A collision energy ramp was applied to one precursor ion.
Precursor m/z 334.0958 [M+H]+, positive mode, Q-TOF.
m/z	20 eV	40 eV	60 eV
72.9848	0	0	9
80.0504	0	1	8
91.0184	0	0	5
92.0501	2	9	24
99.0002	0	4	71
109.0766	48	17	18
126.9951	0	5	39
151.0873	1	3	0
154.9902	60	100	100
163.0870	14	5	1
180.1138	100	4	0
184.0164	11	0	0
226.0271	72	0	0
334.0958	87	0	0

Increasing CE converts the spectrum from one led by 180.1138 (C9H14N3O+) to one led by 154.9902 (C7H4ClO2+).
Fragments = 226.0271 C10H9ClNO3+; 184.0164 C8H7ClNO2+; 180.1138 C9H14N3O+; 163.0870 C9H11N2O+; 154.9902 C7H4ClO2+; 126.9951 C6H4ClO+; 109.0766 C6H9N2+; 99.0002 C5H4Cl+
Formula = C16H16ClN3O3
Smiles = O=C(CCNC(=O)c1ccc(O)c(Cl)c1)NCc1cccnc1
Name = 3-[(3-chloro-4-hydroxyphenyl)formamido]-N-[(pyridin-3-yl)methyl]propanamide
